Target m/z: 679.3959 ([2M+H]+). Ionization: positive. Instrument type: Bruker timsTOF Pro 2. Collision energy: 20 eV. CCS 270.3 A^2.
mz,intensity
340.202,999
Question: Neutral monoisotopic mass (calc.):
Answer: 339.1947
Question: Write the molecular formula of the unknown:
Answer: C20H25N3O2
Question: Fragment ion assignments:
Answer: 340.202 C20H26N3O2+
